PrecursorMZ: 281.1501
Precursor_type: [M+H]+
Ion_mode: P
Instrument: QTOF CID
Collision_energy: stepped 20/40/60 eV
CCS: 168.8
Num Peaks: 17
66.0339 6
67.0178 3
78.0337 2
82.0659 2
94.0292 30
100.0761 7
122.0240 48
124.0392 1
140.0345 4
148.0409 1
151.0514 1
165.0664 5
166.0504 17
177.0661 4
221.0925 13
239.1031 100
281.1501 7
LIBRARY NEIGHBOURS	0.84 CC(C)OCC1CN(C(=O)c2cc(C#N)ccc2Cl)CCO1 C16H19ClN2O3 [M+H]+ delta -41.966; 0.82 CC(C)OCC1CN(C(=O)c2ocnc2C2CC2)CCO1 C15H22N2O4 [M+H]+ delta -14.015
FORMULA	C14H20N2O4
FRAGMENTS	239.1031 C11H15N2O4+; 122.0240 C6H4NO2+; 94.0292 C5H4NO+
SMILES	CC(C)OCC1CN(C(=O)c2cc[nH]c(=O)c2)CCO1
